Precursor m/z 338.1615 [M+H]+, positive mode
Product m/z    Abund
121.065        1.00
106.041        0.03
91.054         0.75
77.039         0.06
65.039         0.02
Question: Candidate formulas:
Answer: C11H24F4N3O2P (0.0 ppm), C18H19N5O2 (+1.0 ppm), C10H20F5N5O2 (+1.5 ppm), C12H24ClN5O4 (+7.5 ppm), C13H17F2N9 (-9.7 ppm); 38 CHNOPSFCl formulas within 10 ppm
Question: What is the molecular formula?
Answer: C18H19N5O2
Question: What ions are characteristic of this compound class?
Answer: 91.054 = benzyl/tropylium, 77.039 = phenyl
Question: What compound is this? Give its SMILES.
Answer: COc1cccc(CNC(=O)Nc2ncn(Cc3ccccc3)n2)c1
Question: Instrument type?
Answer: Bruker timsTOF Pro 2
Question: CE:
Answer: 40 eV
Question: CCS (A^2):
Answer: 187.7
